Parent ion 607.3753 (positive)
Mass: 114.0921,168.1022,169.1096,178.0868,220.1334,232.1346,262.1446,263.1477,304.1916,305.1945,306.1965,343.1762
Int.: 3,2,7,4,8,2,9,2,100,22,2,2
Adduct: [2M+H]+
Neutral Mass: 303.1834
Formula: C18H25NO3
Fragments: 304.1916 C18H26NO3+, 262.1446 C15H20NO3+, 220.1334 C13H18NO2+, 178.0868 C10H12NO2+, 169.1096 C9H15NO2+, 114.0921 C6H12NO+
Smiles: CC(C)c1ccc(OC2CCN(C3CCOCC3)C2=O)cc1
Instrument: Bruker timsTOF Pro 2
Collision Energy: 40 eV
Ccs: 251.8
